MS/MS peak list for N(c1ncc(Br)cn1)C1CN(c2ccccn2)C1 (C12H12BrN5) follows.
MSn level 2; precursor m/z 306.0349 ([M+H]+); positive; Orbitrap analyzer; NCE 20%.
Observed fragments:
95.060:4[C5H7N2+] 107.060:6[C6H7N2+] 133.076:85[C8H9N2+] 211.982:12[C7H7BrN3+] 226.109:3[C12H12N5+] 289.009:3[C12H10BrN4+] 306.035:100[C12H13BrN5+]
